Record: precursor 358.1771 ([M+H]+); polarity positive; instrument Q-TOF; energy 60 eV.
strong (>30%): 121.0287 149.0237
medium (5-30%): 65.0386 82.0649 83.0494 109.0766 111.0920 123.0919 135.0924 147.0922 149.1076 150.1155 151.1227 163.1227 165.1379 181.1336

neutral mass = 357.1689
precursor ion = C19H24N3O4+
fragments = 149.0237 C8H5O3+, 123.0919 C7H11N2+, 121.0287 C7H5O2+, 111.0920 C6H11N2+, 83.0494 C5H7O+
formula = C19H23N3O4
rdbe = 10
groups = amide, benzene ring, pyrazole
smiles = Cc1nn(C)c(C)c1C1OCCC1CNC(=O)c1ccc2c(c1)OCO2
